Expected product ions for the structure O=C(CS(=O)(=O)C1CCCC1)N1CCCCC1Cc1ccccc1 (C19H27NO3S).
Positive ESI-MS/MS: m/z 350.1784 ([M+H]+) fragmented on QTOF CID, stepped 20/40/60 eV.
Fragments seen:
strong (>30%): 350.180 [C19H28NO3S+] 91.054 [C7H7+] 218.155 [C14H20NO+] 117.070 [C9H9+]
medium (5-30%): 126.092 [C7H12NO+] 176.144 [C12H18N+] 159.117 [C12H15+] 202.123 [C13H16NO+] 129.070 [C10H9+] 131.086 [C10H11+] 158.109 [C12H14+] 192.069 [C7H14NO3S+] 115.055 [C9H7+] 130.078 [C10H10+] 157.101 [C12H13+] 143.086 [C11H11+] 84.081 [C5H10N+] 264.106 [C14H18NO2S+] 282.116 [C14H20NO3S+] 124.007
